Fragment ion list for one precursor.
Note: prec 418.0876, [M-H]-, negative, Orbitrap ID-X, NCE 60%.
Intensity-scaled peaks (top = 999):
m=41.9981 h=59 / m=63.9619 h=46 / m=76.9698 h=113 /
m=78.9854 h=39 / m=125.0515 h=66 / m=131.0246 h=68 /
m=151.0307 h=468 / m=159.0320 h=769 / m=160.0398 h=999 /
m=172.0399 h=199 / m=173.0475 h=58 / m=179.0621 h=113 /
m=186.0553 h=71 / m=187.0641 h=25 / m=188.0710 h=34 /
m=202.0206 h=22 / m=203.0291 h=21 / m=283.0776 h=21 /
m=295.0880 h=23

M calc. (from [M-H]-): 418.0876 + 1.0073 = 419.0949 Da
Taking C19H18FN3O5S from the 113 candidates at 5 ppm (-0.6 ppm error, RDBE 12).
Diagnostic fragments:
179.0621 C9H8FN2O-, loss of C10H9NO4S
131.0246 C7H3N2O-, loss of C12H14FNO4S
125.0515 C6H6FN2-, loss of C13H11NO5S
78.9854 CH3O2S-, loss of C18H14FN3O3
76.9698 CHO2S-, loss of C18H16FN3O3
63.9619 O2S-, loss of C19H17FN3O3
41.9981 CNO-, loss of C18H17FN2O4S; cyanate
Suggested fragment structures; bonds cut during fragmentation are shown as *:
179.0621 *Nc1cc(NC(=O)C(*)C)ccc1F
125.0515 *Nc1ccc(F)c(N*)c1
78.9854 *S(C)(=O)=O
76.9698 *S(C)(=O)=O
Note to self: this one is Cc1ccc2c(c1)C(=O)N(C(C)C(=O)Nc1ccc(F)c(NS(C)(=O)=O)c1)C2=O, C19H18FN3O5S.
